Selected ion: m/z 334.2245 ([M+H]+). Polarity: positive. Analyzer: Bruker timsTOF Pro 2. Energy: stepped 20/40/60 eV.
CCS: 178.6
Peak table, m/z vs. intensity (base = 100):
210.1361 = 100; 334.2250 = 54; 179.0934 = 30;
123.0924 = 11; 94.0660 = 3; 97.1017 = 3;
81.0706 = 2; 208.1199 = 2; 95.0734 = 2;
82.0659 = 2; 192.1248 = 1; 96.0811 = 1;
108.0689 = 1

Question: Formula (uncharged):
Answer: C17H27N5O2
Question: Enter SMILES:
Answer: CNC(=O)c1nc(C2CCN(C(=O)CC3CCCC3C)CC2)n[nH]1
Question: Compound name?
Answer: N-methyl-3-{1-[2-(2-methylcyclopentyl)acetyl]piperidin-4-yl}-1H-1,2,4-triazole-5-carboxamide
